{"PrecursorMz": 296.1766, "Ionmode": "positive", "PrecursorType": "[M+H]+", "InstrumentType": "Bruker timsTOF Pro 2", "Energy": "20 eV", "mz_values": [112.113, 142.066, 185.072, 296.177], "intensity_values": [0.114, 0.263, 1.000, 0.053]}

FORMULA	C18H21N3O
GROUPS	urea; benzene ring; pyridine; piperidine
SMILES	C=CC1CCN(C(=O)NCc2cccc3cccnc23)CC1
